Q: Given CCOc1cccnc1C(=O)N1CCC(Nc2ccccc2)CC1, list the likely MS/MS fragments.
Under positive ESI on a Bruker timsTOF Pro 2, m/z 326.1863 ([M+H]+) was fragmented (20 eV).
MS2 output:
DOMINANT, over 30%: 150.0559 [C8H8NO2+] / 233.1289 [C13H17N2O2+] / 243.1134 / 326.1865 [C19H24N3O2+] | INTERMEDIATE, 5 to 30%: 84.0812 [C5H10N+] / 122.0609 [C7H8NO+] / 205.0971 [C11H13N2O2+] | MINOR, up to 5%: 179.0818 [C9H11N2O2+] / 308.1745 [C19H22N3O+]
Ion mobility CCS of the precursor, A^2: 176.4
